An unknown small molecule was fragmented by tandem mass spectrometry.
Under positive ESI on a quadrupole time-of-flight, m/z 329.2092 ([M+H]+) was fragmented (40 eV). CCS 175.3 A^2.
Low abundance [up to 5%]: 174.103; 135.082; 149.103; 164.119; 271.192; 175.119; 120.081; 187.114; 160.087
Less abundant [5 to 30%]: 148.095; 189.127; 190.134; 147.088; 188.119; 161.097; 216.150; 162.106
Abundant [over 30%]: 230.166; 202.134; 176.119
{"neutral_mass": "328.2012", "fragments": "230.166 C14H20N3+; 216.150 C13H18N3+; 202.134 C12H16N3+; 190.134 C11H16N3+; 188.119 C11H14N3+; 176.119 C10H14N3+; 174.103 C10H12N3+; 164.119 C9H14N3+", "formula": "C17H24N6O", "rdbe": "9", "groups": "alcohol; aniline nitrogen; piperidine; pyrimidine", "smiles": "Cc1cc(N2CCCC(n3cc(CO)nn3)C2)nc(CC2CC2)n1", "name": "(1-{1-[2-(cyclopropylmethyl)-6-methylpyrimidin-4-yl]piperidin-3-yl}-1H-1,2,3-triazol-4-yl)methanol"}
